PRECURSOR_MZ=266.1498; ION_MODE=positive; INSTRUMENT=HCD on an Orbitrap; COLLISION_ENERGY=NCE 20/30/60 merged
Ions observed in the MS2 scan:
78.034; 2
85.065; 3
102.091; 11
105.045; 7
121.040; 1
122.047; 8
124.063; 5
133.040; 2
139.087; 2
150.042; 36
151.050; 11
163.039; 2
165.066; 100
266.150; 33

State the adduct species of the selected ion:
[M+H]+
Calc. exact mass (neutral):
265.1426
Identify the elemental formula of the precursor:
C13H20N3O3+
Assigned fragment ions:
165.066 C8H9N2O2+; 151.050 C7H7N2O2+; 150.042 C7H6N2O2+; 122.047 C6H6N2O+; 102.091 C5H12NO+
Calculated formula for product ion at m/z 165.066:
C8H9N2O2+
Name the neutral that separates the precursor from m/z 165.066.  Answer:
C5H11NO
Molecular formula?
C13H19N3O3
Total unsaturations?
6
Which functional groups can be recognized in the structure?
methoxy, urea, pyridine
Putative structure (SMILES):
COc1ccc(NC(=O)NCC2CCCO2)c(C)n1
Title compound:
1-(6-methoxy-2-methylpyridin-3-yl)-3-[(oxolan-2-yl)methyl]urea
